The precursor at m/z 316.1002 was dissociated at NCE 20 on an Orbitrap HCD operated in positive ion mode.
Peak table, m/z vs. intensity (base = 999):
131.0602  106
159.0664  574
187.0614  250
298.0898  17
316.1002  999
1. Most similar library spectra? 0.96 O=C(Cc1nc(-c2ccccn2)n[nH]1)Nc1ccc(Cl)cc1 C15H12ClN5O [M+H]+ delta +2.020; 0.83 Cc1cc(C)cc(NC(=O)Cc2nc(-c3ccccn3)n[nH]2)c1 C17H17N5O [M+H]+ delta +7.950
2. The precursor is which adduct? [M+H]+
3. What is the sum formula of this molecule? C15H11F2N5O
4. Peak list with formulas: 187.0614 C9H7N4O+; 159.0664 C8H7N4+
5. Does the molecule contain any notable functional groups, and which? amide; benzene ring; pyridine; aryl fluoride
6. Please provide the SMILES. O=C(Cc1nc(-c2ccccn2)n[nH]1)Nc1cc(F)ccc1F
7. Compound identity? N-(2,5-DIFLUOROPHENYL)-2-[3-(PYRIDIN-2-YL)-1H-1,2,4-TRIAZOL-5-YL]ACETAMIDE
